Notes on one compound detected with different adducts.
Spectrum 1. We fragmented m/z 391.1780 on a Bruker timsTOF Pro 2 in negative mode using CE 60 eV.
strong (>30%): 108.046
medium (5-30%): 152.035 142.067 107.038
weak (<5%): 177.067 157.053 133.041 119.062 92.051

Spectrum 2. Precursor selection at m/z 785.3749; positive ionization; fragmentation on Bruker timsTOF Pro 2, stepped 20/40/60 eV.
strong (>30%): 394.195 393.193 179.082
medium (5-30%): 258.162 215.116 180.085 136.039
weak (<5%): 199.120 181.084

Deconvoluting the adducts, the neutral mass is 392.1853 from 391.1780 as [M-H]-, 392.1838 from 785.3749 as [2M+H]+.
Question: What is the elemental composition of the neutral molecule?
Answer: C22H24N4O3
Question: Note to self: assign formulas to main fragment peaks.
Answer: from the [2M+H]+ precursor, 393.193 C22H25N4O3+, 258.162 C15H20N3O+, 179.082 C9H11N2O2+, 136.039 C7H6NO2+
Question: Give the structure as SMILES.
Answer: Cc1cc(=O)c(C(=O)N2CCOCC2c2c(C)nn(-c3ccccc3)c2C)c[nH]1
Question: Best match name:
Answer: 5-[3-(3,5-dimethyl-1-phenyl-1H-pyrazol-4-yl)morpholine-4-carbonyl]-2-methyl-1,4-dihydropyridin-4-one
